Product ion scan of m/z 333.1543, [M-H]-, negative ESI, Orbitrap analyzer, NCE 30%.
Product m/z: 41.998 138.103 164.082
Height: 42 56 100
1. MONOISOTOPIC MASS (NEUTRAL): 334.1617
2. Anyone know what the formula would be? C14H21F3N4O2
3. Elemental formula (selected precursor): C14H20F3N4O2-
4. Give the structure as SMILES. Cc1cc(CC(C)NC(=O)N2CCC(O)(C(F)(F)F)CC2)n[nH]1
